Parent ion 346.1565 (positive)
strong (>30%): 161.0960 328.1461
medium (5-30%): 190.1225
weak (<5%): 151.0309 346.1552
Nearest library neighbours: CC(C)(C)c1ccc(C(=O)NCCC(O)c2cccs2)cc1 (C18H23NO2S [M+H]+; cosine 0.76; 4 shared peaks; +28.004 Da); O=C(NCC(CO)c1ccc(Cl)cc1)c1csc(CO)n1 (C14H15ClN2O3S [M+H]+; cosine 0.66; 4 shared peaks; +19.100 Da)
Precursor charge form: [M+H]+
Which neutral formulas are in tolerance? C20H24ClNO2 (-1.0 ppm), C17H25ClFNO3 (-4.3 ppm), C21H19N3O2 (+4.3 ppm); 29 CHNOPSFCl formulas within 5 ppm
Which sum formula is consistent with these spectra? C20H24ClNO2
Which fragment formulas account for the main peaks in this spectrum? 328.1461 C20H23ClNO+; 190.1225 C12H16NO+; 161.0960 C11H13O+; 151.0309 C9H8Cl+
Molecular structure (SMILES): c1(C(=O)NCCC(O)c2cccc(Cl)c2)ccc(C(C)(C)C)cc1
Instrument: Orbitrap ID-X
CE: NCE 15
